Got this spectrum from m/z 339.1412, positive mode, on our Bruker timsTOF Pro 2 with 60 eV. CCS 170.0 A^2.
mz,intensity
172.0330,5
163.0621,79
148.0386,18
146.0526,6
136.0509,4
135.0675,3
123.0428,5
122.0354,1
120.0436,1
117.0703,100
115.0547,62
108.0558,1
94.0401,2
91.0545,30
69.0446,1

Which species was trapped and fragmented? [M+H]+. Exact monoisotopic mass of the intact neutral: 338.1354. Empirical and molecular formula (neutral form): C16H17F3N4O. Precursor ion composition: C16H18F3N4O+. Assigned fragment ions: 172.0330 C6H4F2N3O+; 163.0621 C7H7N4O+; 146.0526 C5H6F2N3+; 136.0509 C6H6N3O+; 117.0703 C9H9+; 115.0547 C9H7+; 91.0545 C7H7+. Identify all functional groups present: urea, benzene ring, pyrazole, trifluoromethyl. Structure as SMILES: CN(C(=O)Nc1cn(C)nc1C(F)(F)F)C1CCc2ccccc21.
